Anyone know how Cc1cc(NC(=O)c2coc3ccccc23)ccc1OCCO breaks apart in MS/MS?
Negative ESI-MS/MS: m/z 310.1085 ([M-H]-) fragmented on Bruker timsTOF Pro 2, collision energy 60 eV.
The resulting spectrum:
peaks <- data.frame(masses = c(92.051, 117.034, 120.045, 132.045, 148.041, 221.052, 222.067, 236.072),
  heights = c(481, 693, 347, 185, 999, 95, 69, 62),
  label = c("C6H6N-", "C8H5O-", "C7H6NO-", "C8H6NO-", "C8H6NO2-", NA, NA, "C15H10NO2-"))
CCS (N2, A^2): 180.3
